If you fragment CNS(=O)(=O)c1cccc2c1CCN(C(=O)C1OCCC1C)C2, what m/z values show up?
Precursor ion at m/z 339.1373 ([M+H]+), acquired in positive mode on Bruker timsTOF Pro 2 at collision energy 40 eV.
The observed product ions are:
strong (>30%): 85.066 [C5H9O+] 115.055 [C9H7+] 117.071 [C9H9+] 227.086 [C10H15N2O2S+]
medium (5-30%): 130.066 [C9H8N+] 179.017 [C9H7O2S+] 222.023 [C10H8NO3S+] 253.066 [C11H13N2O3S+]
